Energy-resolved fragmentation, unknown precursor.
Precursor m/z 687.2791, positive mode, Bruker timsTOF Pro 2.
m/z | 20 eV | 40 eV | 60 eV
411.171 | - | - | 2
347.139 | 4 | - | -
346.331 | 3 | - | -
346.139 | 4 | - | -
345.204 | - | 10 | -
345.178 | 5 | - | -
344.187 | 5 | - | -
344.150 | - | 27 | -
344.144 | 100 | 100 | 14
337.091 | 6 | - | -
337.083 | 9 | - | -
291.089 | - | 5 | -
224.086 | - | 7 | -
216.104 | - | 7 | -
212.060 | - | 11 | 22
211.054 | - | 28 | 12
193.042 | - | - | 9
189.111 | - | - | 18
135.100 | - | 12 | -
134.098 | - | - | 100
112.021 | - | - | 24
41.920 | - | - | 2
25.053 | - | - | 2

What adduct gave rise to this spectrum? [2M+H]+. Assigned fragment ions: 134.098 C9H12N+; 112.021 C5H6NS+. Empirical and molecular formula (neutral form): C18H21N3O2S. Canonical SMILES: c1(CNC(=O)C2CC(=O)N(c3cccc(C)c3C)C2)nc(C)cs1.
